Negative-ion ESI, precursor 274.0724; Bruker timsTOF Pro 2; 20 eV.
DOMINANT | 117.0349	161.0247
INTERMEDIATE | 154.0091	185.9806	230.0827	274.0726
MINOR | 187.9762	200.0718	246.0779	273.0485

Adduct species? [M-H]-
Exact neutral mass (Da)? 275.0794
What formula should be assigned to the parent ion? C14H12NO5-
Which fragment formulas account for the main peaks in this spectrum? 246.0779 C13H12NO4-; 230.0827 C13H12NO3-; 200.0718 C12H10NO2-; 117.0349 C8H5O-
Give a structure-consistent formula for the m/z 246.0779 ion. C13H12NO4-
Which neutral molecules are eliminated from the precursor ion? CO (carbon monoxide) to 246.0779; CO2 (carbon dioxide) to 230.0827
What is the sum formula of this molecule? C14H13NO5
How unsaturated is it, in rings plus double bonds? 9
What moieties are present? carboxylic acid; amide; benzene ring; morpholine; furan
Identify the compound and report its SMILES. O=C(O)C1COCCN1C(=O)c1coc2ccccc12
